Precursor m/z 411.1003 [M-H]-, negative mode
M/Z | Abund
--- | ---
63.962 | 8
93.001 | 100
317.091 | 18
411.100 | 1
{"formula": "C19H19F3N2O3S", "precursor_ion": "C19H18F3N2O3S-", "smiles": "CCS(=O)(=O)N1CCCc2cc(NC(=O)c3ccccc3C(F)(F)F)ccc21", "instrument": "Orbitrap ID-X", "collision_energy": "20% (normalized)"}
